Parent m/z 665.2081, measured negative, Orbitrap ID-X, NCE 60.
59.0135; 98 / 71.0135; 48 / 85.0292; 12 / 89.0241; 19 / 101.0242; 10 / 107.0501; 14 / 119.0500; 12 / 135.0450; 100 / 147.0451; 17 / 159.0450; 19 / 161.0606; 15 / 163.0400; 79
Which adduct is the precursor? [M+HCOO]-
Formula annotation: C30H36O14
Can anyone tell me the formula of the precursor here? C31H37O16-
For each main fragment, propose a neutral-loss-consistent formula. 163.0400 C9H7O3-, 135.0450 C8H7O2-, 59.0135 C2H3O2-
Signature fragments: 59.0135 = acetate or sugar cross-ring ion
Rings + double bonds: 13
Chemical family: Prenol lipids / Terpene glycosides
Which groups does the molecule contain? ester; ketone; alcohol; glycoside; benzene ring
2D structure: CC1=CC(=O)C2(OC3OC(C)C(O)C(O)C3OC(=O)C=Cc3ccccc3)C=COC(OC3OC(CO)C(O)C(O)C3O)C12
